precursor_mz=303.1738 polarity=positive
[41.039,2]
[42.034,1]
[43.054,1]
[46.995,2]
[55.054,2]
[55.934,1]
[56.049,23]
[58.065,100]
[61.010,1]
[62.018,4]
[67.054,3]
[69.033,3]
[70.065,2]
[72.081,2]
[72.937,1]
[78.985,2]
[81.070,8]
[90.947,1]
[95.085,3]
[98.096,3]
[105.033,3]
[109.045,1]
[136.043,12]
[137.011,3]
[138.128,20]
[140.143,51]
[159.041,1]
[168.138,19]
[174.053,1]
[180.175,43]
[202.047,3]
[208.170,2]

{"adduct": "[M+H]+", "neutral_mass": "302.1664", "formula": "C14H26N2O3S", "precursor_ion": "C14H27N2O3S+", "smiles": "CC(C)(NS(C)(=O)=O)C(=O)N1CCC2(CCCC2)CC1", "name": "N-(1-{8-azaspiro[4.5]decan-8-yl}-2-methyl-1-oxopropan-2-yl)methanesulfonamide", "instrument": "Orbitrap ID-X", "collision_energy": "NCE 60"}
